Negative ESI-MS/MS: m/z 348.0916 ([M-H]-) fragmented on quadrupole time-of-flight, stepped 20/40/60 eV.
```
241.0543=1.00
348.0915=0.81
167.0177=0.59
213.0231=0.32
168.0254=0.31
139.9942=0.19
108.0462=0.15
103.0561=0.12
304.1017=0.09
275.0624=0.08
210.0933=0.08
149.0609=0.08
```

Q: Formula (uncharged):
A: C17H19NO5S
Q: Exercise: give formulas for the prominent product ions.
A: 213.0231 C9H9O4S-, 168.0254 C8H8O2S-, 167.0177 C8H7O2S-, 139.9942 C6H4O2S-, 108.0462 C6H6NO-
Q: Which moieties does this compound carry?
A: carboxylic acid; aniline nitrogen; sulfonamide; benzene ring
Q: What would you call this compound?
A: 3-{4-[(2-ethoxyphenyl)sulfamoyl]phenyl}propanoic acid
Q: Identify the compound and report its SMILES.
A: CCOc1ccccc1NS(=O)(=O)c1ccc(CCC(=O)O)cc1
